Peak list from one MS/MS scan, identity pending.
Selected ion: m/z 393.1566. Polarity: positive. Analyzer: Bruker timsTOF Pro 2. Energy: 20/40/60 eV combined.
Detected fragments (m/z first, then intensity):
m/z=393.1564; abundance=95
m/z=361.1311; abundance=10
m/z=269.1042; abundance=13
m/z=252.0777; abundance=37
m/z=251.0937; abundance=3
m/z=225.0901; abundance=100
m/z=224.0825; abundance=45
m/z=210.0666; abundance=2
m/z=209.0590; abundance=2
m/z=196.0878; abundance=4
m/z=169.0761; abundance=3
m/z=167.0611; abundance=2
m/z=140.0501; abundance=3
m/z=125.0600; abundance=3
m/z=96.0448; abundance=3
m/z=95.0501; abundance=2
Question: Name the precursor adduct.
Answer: [M+H]+
Question: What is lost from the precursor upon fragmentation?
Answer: CH4O (methanol) to 361.1311
Question: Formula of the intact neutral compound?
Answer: C21H20N4O4
Question: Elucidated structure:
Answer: COCC(NC(=O)c1cccc(-c2c[nH]c3nc(=O)n(C)c-3c2)c1)c1ccco1
